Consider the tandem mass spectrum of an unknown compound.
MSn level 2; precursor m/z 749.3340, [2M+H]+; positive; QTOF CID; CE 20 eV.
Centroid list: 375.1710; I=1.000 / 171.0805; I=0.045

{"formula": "C23H22N2O3", "smiles": "COc1ccc2cc(CN(C)C(=O)c3ccc4c(c3)CCC(=O)N4)ccc2c1"}
